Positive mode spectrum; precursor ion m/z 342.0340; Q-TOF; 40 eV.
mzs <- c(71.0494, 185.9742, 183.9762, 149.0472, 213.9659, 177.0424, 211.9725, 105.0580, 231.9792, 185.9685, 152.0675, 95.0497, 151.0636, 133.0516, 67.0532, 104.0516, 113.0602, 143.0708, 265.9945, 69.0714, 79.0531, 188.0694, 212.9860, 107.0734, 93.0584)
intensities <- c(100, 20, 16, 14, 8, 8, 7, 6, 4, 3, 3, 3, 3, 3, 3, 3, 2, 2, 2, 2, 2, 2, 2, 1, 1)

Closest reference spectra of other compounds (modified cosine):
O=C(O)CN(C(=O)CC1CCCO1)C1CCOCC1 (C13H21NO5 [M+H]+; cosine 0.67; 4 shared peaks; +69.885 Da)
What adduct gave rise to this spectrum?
[M+H]+
Which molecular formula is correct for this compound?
C14H16BrNO4
Molecular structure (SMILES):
Cc1c(NC(=O)CC2CCCO2)cc(Br)cc1C(=O)O
